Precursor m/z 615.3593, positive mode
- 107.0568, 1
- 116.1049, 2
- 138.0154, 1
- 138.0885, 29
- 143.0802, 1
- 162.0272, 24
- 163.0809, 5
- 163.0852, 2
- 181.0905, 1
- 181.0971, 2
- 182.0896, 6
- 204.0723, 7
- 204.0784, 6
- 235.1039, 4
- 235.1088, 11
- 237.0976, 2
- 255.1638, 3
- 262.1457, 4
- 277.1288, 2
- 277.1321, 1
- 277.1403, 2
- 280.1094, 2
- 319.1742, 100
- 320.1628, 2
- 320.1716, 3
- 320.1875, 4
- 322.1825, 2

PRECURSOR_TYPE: [2M+Na]+. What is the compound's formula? C14H24N4O3. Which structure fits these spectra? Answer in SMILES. C(=O)(NCCc1nc(C(C)C)no1)N1CC(C)C(CO)C1. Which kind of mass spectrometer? Bruker timsTOF Pro 2. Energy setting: 60 eV. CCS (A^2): 243.7.
